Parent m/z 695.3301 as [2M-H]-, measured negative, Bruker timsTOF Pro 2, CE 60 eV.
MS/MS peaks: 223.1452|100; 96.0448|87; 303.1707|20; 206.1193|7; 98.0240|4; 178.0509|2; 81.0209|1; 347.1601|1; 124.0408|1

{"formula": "C18H24N2O5", "smiles": "O=C(O)c1ccc(CNC(=O)C2CC(=O)N(C3CCCCCC3)C2)o1", "name": "5-{[(1-cycloheptyl-5-oxopyrrolidin-3-yl)formamido]methyl}furan-2-carboxylic acid"}
